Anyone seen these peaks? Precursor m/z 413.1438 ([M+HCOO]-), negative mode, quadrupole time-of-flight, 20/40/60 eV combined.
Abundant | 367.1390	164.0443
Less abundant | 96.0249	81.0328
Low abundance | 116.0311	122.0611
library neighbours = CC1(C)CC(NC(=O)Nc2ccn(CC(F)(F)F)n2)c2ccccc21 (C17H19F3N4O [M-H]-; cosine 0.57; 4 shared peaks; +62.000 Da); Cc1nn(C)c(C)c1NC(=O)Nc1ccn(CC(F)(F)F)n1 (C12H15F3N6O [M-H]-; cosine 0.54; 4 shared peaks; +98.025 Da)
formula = C17H19F3N4O2
neutral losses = CH2O2 (formic acid from the adduct) to 367.1390
rdbe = 9
smiles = O=C(NCc1ccccc1OC1CCC1)Nc1ccn(CC(F)(F)F)n1
